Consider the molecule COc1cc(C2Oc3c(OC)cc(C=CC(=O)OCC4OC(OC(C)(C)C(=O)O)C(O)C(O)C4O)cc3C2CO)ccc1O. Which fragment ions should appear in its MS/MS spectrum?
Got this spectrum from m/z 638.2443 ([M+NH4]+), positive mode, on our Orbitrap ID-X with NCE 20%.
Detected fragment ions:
strong (>30%): 325.107 337.107 355.118
medium (5-30%): 147.044 201.054 247.132 293.986 339.118 451.137 487.160 517.170
weak (<5%): 469.151
